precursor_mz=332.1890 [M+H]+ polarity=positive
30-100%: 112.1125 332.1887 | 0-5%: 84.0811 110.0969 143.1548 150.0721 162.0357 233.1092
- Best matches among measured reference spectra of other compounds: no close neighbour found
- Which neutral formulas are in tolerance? C16H29NO4S (0.0 ppm), C17H22FN5O (+2.7 ppm), C18H31Cl2N (-4.9 ppm); 24 CHNOPSFCl formulas within 10 ppm
- Predicted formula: C17H22FN5O
- Identify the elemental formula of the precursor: C17H23FN5O+
- What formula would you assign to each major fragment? 112.1125 C7H14N+, 110.0969 C7H12N+
- Which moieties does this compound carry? amide, tertiary amine, benzene ring, piperidine, aryl fluoride
- Suggested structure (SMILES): CCN1CCC(N(C)C(=O)c2cn(-c3ccc(F)cc3)nn2)CC1
- Instrument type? Bruker timsTOF Pro 2
- Collision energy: 20 eV
- CCS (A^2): 183.6
